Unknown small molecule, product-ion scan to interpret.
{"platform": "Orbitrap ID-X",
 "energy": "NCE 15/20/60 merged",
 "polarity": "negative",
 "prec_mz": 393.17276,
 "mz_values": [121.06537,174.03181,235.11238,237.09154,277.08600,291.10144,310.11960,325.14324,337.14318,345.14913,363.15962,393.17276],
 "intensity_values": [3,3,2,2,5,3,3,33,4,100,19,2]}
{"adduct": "[M-H]-", "formula": "C21H27FO6", "name": "triamcinolone", "smiles": "C1(O)CC2C3CCC4=CC(=O)C=CC4(C)C3(F)C(O)CC2(C)C1(O)C(=O)CO"}
